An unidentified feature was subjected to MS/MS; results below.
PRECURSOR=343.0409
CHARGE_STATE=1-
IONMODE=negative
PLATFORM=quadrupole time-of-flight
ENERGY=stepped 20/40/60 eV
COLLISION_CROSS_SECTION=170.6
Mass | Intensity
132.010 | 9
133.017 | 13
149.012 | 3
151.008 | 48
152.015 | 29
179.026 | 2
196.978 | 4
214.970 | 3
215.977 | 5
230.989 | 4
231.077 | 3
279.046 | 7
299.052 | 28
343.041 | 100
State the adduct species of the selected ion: [M-H]-
So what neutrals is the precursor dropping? CO2 (carbon dioxide) to 299.052
Proposed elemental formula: C13H13FN2O6S
Suggested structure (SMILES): CC1CN(S(=O)(=O)c2cc3oc(=O)[nH]c3cc2F)CC1C(=O)O
